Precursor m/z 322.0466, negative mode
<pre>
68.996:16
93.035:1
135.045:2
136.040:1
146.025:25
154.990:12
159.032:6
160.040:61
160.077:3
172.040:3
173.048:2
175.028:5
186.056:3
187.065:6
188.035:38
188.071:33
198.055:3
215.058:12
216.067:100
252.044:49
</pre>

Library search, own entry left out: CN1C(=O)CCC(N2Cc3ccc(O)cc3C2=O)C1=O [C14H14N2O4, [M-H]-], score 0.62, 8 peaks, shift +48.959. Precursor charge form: [M-H]-. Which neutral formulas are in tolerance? C13H13ClF3NO3 (+0.8 ppm), C13H10FN3O6 (-4.6 ppm), C12H13N5O2S2 (+8.7 ppm), C10H12F6NO2P (+9.0 ppm); 84 CHNOPSFCl formulas within 10 ppm. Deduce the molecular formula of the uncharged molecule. C13H13ClF3NO3. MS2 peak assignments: 252.044 C12H11ClNO3-; 216.067 C12H10NO3-; 188.071 C11H10NO2-; 188.035 C10H6NO3-; 160.040 C9H6NO2-; 154.990 C7H4ClO2-; 146.025 C8H4NO2-; 68.996 CF3-. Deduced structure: O=C(c1cc(O)ccc1Cl)N1CCCC(O)(C(F)(F)F)C1. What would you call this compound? 1-(2-chloro-5-hydroxybenzoyl)-3-(trifluoromethyl)piperidin-3-ol. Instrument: Bruker timsTOF Pro 2. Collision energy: 40 eV. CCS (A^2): 163.8.
